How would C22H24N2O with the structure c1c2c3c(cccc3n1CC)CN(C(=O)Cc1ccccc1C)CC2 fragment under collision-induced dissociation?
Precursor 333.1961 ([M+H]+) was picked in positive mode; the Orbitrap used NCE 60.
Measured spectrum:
(56.0492,47) = C3H6N+ / (79.0538,25) = C6H7+ / (105.0695,999) = C8H9+ / (129.0694,36) = C10H9+ / (143.0725,61) = C10H9N+ / (144.0804,142) = C10H10N+ / (145.0882,70) = C10H11N+ / (146.0960,99) = C10H12N+ / (155.0726,36) = C11H9N+ / (156.0805,25) = C11H10N+
(158.0961,92) = C11H12N+ / (159.1040,21) = C11H13N+ / (172.1119,698) = C12H14N+ / (174.1275,289) = C12H16N+ / (184.1118,271) = C13H14N+ / (201.1384,163) = C13H17N2+
